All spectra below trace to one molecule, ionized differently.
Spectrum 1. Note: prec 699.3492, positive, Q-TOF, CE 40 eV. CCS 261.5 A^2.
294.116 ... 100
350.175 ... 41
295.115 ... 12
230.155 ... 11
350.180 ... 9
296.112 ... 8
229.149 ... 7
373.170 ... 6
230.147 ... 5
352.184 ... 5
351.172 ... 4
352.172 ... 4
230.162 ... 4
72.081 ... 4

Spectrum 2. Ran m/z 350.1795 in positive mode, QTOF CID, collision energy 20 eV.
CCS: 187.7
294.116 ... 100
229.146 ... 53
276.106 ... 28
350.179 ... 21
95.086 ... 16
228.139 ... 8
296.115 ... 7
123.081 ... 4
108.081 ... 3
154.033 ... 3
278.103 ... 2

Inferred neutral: 349.1710 from 699.3492 as [2M+H]+, 349.1722 from 350.1795 as [M+H]+
{"formula": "C19H27NO3S", "fragments": "from the [2M+H]+ precursor, 294.116 C15H20NO3S+; 230.155 C15H20NO+", "smiles": "CC(C)(C)S(=O)(=O)Cc1cccc(NC(=O)CC2=CCCCC2)c1"}
